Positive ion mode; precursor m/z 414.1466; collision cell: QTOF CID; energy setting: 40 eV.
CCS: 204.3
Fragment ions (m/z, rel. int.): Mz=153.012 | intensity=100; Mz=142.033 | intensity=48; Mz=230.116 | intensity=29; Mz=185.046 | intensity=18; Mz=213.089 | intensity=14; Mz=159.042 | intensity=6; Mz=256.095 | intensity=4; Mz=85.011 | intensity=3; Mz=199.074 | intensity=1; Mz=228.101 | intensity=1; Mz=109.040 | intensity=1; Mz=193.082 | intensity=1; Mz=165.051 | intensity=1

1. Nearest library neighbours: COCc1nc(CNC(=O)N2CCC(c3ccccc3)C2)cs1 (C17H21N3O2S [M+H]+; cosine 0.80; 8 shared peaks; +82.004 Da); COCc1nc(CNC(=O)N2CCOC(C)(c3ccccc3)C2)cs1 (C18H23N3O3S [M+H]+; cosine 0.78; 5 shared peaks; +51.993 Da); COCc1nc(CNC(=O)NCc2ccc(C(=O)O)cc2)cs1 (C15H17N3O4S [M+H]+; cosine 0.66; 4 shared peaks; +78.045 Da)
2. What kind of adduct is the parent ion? [M+H]+
3. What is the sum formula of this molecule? C19H22F3N3O2S
4. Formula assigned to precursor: C19H23F3N3O2S+
5. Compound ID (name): N-{[2-(methoxymethyl)-1,3-thiazol-4-yl]methyl}-4-[4-(trifluoromethyl)phenyl]piperidine-1-carboxamide
6. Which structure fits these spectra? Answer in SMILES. COCc1nc(CNC(=O)N2CCC(c3ccc(C(F)(F)F)cc3)CC2)cs1
